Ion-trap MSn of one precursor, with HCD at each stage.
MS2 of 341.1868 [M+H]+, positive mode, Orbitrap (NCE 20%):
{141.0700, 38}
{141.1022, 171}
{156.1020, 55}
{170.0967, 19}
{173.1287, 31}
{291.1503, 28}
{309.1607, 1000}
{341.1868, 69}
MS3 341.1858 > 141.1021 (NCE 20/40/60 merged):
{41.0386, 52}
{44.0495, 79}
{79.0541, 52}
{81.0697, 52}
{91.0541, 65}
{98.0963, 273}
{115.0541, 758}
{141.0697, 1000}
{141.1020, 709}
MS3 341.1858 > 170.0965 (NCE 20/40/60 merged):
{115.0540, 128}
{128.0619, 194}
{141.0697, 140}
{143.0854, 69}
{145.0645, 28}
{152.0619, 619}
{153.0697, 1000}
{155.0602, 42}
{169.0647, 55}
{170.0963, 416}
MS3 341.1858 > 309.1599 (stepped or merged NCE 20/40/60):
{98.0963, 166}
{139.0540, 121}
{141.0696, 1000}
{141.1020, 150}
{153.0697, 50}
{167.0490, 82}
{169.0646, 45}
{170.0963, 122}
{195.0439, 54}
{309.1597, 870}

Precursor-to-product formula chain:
C20H25N2O3+ -(C13H12O2)-> C7H13N2O+
C20H25N2O3+ -(C8H13NO3)-> C12H12N+
C20H25N2O3+ -(CH4O)-> C19H21N2O2+
1. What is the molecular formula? C20H24N2O3
2. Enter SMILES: COC(=O)N1CCC(CNC(=O)Cc2cccc3ccccc23)CC1
